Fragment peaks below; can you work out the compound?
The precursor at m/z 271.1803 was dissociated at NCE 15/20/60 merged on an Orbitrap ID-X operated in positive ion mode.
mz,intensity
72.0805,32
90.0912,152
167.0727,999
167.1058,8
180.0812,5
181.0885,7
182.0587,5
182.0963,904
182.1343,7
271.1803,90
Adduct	[M+H]+
Neutral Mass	270.1732
Precursor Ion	C17H23N2O+
Fragments	182.0963 C13H12N+; 167.0727 C12H9N+; 90.0912 C4H12NO+; 72.0805 C4H10N+
Formula	C17H22N2O
Rdbe	8
Class	Benzene and substituted derivatives / Benzylethers
Groups	tertiary amine, benzene ring, pyridine
Smiles	CN(C)CCOC(C)(c1ccccc1)c1ccccn1
Name	UNII-WC177DTO9Q
